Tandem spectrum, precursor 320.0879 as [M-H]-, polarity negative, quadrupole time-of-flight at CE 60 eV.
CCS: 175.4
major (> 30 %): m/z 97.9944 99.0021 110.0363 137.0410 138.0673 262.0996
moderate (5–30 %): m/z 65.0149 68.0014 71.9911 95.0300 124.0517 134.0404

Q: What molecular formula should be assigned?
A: C15H16FN3O2S
Q: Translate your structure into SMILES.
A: O=C(CN1CCOC(c2cccc(F)c2)C1)Nc1nccs1
